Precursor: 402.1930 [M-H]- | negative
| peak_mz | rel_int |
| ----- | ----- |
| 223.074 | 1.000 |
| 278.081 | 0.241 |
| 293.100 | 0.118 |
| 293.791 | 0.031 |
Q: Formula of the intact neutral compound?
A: C23H25N5O2
Q: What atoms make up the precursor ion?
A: C23H24N5O2-
Q: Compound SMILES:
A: CC(CCc1cccn1C)NC(=O)c1cccc(-c2cnc3[nH]c(=O)n(C)c3c2)c1
Q: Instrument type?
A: Bruker timsTOF Pro 2
Q: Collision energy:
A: 60 eV
Q: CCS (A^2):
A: 211.2
